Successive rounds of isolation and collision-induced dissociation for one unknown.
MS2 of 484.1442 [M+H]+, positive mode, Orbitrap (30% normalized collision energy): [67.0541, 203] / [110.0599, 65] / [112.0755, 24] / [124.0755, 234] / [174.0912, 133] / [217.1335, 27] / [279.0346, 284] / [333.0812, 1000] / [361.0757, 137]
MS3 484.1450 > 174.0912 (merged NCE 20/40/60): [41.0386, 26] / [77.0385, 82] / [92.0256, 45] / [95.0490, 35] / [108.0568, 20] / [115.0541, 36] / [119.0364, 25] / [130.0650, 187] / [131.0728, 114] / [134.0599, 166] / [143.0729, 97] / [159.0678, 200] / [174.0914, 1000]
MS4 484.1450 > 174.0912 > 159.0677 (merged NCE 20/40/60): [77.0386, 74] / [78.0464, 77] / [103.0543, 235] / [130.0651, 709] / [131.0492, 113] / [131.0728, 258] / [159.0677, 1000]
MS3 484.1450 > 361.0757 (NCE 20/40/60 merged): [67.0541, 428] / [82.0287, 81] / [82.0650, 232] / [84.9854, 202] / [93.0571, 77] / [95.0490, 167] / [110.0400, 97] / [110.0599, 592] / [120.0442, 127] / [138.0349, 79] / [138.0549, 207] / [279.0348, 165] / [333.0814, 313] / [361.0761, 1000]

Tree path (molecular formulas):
C23H23FN5O4S+ -(C12H11FN4O3S)-> C11H12NO+ -(CH3)-> C10H9NO+
- Predicted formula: C23H22FN5O4S
- Annotated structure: COc1ccc(NC(=O)C2CCN(C(=O)c3nnc(C(=O)Nc4ccc(F)cc4)s3)CC2)cc1
- Name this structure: 1-{5-[(4-FLUOROPHENYL)CARBAMOYL]-1,3,4-THIADIAZOLE-2-CARBONYL}-N-(4-METHOXYPHENYL)PIPERIDINE-4-CARBOXAMIDE
